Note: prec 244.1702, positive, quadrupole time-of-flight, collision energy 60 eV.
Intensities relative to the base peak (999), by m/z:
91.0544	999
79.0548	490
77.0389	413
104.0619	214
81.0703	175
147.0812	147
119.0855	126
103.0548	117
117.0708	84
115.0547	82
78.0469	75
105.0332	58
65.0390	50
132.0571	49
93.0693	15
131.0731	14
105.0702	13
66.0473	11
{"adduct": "[M+H-NH3]+", "formula": "C16H24N2O", "smiles": "CC(C)c1ccc(C(=O)NC2CCC(N)CC2)cc1"}
